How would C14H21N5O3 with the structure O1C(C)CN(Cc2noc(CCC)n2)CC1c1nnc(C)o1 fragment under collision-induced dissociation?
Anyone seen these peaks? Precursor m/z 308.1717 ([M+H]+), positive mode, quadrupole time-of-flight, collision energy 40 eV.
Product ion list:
> 30 %: 111.0557 [C5H7N2O+] 112.0760 [C6H10NO+]
5–30 %: 84.0813 [C5H10N+] 196.1091 [C9H14N3O2+]
≤ 5 %: 84.0449 [C4H6NO+] 98.0603 [C5H8NO+] 99.0559 [C4H7N2O+] 127.0509 [C5H7N2O2+] 140.0711 [C7H10NO2+]
CCS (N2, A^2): 169.1
